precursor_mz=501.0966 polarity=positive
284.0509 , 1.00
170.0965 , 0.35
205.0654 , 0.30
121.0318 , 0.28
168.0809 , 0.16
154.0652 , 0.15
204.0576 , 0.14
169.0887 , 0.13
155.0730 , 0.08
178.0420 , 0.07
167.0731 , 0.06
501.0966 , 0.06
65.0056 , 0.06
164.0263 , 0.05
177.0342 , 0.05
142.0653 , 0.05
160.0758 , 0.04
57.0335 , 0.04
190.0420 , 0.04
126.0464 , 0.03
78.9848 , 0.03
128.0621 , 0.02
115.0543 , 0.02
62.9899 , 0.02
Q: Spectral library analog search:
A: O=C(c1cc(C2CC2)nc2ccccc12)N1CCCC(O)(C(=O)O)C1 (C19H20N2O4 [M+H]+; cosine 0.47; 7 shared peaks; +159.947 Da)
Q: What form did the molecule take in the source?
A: [M+H]+
Q: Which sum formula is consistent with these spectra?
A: C21H20ClF3N4O3S
Q: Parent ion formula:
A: C21H21ClF3N4O3S+
Q: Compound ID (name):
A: Rilematovir
Q: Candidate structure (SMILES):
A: CS(=O)(=O)CCCn1c(Cn2c(=O)n(CC(F)(F)F)c3ccncc32)cc2cc(Cl)ccc21
Q: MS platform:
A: Orbitrap ID-X, MSn scans merged into one pseudo-MS2
Q: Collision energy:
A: merged NCE 20/30/40/60
